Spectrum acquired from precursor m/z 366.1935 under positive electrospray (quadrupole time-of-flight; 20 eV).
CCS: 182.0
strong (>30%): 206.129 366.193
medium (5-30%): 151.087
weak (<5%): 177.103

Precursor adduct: [M+H]+
Formulas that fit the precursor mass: C20H23N5O2 (+2.9 ppm), C15H29FN3O4P (-4.8 ppm), C15H21F2N9 (-7.1 ppm); 39 CHNOPSFCl formulas within 10 ppm
Provide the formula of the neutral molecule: C20H23N5O2
Which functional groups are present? methoxy; tertiary amine; benzene ring; pyridine; piperazine
Please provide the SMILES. COc1ccnc(N2CCN(CCc3nc(-c4ccccc4)no3)CC2)c1
